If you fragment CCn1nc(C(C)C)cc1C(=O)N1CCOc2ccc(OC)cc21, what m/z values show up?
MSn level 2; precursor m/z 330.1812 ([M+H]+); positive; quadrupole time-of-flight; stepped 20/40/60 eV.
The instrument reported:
#,质荷比,相对强度
1,94.053,0.04
2,95.024,0.04
3,122.048,0.09
4,136.076,0.03
5,137.072,1.00
6,149.048,0.03
7,150.056,0.03
8,164.071,0.11
9,165.103,0.07
10,330.182,0.84
